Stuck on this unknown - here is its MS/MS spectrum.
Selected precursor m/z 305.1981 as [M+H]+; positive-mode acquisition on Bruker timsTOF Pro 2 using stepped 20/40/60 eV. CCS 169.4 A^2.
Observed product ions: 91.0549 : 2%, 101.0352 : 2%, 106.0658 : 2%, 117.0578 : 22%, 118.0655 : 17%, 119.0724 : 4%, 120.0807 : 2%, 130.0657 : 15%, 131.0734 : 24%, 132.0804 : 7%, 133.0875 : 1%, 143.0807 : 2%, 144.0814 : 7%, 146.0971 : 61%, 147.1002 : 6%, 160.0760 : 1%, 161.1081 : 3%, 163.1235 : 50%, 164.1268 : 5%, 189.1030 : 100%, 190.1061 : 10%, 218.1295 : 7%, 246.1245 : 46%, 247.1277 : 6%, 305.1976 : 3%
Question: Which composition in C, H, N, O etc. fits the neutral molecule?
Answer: C16H24N4O2
Question: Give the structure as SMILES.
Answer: n1ccccc1C1CCN(C(=O)NCC(=O)NC(C)C)CC1
